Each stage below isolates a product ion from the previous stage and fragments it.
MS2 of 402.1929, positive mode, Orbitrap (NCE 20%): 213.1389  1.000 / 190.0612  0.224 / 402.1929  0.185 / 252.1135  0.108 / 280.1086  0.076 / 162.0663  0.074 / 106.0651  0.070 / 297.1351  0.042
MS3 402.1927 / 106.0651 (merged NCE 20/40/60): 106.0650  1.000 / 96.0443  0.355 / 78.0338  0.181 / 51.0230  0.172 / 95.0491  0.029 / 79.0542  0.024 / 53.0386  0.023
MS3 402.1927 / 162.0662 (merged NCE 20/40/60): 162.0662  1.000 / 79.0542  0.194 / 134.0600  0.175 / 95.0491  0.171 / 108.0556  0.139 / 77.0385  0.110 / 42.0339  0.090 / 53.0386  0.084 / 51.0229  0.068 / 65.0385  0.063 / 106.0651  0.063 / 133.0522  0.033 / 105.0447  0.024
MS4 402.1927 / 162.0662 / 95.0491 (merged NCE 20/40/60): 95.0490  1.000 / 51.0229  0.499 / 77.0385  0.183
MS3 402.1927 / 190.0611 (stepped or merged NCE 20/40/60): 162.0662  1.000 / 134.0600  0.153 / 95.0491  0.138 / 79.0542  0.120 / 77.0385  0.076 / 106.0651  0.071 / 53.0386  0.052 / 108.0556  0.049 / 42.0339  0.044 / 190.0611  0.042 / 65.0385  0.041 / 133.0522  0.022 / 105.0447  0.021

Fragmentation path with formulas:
C23H24N5O2+, minus C16H16N4O2 gives C7H8N+
C23H24N5O2+, minus C15H16N2O gives C8H8N3O+
C23H24N5O2+, minus C14H16N2 gives C9H8N3O2+
Q: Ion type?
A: [M+H]+
Q: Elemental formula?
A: C23H23N5O2
Q: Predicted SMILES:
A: Cc1nc2cc[nH]n2c(=O)c1CC(=O)N(Cc1ccccc1)C(C)c1ccccn1
